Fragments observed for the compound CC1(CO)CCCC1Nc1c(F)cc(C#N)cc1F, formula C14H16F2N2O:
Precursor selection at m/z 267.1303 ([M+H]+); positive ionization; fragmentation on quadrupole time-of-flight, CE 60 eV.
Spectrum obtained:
High (> 30 %) at m/z 108.0249 [C6H3FN+],67.0549 [C5H7+],95.0862 [C7H11+],93.0704 [C7H9+],128.0312 [C6H4F2N+],155.0419 [C7H5F2N2+],77.0393.
Mid (5–30 %) at m/z 79.0548,91.0551,101.0206,115.0297,135.0355 [C7H4FN2+].
